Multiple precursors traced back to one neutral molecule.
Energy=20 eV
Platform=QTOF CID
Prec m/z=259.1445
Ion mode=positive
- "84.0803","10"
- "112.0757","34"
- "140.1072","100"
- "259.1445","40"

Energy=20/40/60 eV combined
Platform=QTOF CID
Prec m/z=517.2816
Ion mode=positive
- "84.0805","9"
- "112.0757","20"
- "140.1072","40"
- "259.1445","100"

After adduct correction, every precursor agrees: 258.1372 from 259.1445 as [M+H]+; 258.1372 from 517.2816 as [2M+H]+.
Q: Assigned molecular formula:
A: C15H18N2O2
Q: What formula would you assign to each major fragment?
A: from the [M+H]+ precursor, 140.1072 C8H14NO+, 112.0757 C6H10NO+, 84.0803 C5H10N+
Q: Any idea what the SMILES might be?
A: N#Cc1cccc(OCCCN2CCCCC2=O)c1
